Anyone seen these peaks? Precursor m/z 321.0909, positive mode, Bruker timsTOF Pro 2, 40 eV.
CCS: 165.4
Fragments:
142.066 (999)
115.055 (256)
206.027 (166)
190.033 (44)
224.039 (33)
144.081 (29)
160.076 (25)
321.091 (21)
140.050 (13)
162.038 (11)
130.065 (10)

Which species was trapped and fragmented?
[M+H]+
Ion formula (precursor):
C15H17N2O4S+
Deduce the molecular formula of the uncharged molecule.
C15H16N2O4S
Canonical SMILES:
Cc1cnc2c(S(=O)(=O)N3CCC(C(=O)O)C3)cccc2c1
